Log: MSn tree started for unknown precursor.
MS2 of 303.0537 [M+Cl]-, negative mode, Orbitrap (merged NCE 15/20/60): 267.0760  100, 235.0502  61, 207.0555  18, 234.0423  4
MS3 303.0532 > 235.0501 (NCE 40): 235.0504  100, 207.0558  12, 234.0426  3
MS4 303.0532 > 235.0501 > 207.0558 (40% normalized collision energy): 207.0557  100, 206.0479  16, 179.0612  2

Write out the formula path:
C15H12ClN2O3- -(CH5ClO)-> C14H7N2O2- -(CO)-> C13H7N2O-
1. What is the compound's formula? C15H12N2O3
2. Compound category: Isoquinolines and derivatives / Isoquinolones and derivatives
3. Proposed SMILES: COC(=O)c1[nH]c(=O)c2ccccc2c1-c1ccc[nH]1
